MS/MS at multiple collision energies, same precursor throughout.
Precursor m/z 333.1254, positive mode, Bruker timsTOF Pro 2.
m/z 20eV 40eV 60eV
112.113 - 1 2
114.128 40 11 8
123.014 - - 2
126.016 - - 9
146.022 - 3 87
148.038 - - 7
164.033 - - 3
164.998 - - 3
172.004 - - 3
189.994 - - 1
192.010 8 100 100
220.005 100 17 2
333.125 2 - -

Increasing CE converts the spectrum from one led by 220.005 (C8H5F3NOS+) to one led by 192.010 (C7H5F3NS+).
Q: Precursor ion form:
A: [M+H]+
Q: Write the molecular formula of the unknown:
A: C15H19F3N2OS
Q: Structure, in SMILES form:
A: CC1CC(C)CN(C(=O)CSc2ccc(C(F)(F)F)cn2)C1
